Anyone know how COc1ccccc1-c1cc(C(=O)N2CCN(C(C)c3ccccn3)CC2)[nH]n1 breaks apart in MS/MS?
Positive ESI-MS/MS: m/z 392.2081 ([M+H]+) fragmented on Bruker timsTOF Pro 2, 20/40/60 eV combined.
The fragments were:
78.0345 (5), 80.0500 (3), 106.0654 (27), 115.0546 (7), 130.0417 (9), 186.0429 (6), 200.0824 (10), 201.0667 (74), 244.1087 (26), 270.1243 (7), 287.1508 (15), 306.1247 (4), 313.1667 (9), 392.2090 (100)
